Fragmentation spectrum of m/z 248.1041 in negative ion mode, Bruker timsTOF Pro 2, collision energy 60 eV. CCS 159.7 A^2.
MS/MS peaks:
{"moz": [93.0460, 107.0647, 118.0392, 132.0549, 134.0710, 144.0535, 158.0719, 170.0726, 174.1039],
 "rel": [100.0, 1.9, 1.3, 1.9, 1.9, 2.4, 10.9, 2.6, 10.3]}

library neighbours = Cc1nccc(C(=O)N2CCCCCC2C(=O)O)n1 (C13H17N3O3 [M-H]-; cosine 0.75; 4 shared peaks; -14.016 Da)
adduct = [M-H]-
candidate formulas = C12H15N3O3 (+0.1 ppm), C10H17F2N3S (+1.0 ppm), C7H16ClN7O (+3.6 ppm), C7H15F4N3O2 (+5.4 ppm); 10 CHNOPSFCl formulas within 10 ppm
formula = C12H15N3O3
precursor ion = C12H14N3O3-
fragments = 174.1039 C10H12N3-; 158.0719 C9H8N3-; 93.0460 C5H5N2-
smiles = Cc1nccc(C(=O)N2CCCCC2C(=O)O)n1
